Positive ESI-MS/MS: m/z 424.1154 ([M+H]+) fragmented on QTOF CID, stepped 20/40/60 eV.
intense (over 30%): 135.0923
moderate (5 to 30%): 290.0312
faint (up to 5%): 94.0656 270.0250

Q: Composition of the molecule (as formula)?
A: C19H17ClF3N5O
Q: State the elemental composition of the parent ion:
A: C19H18ClF3N5O+
Q: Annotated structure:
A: n1cc(NC2CCCc3c2cnn3C)c(Cl)c(=O)n1-c1cccc(C(F)(F)F)c1
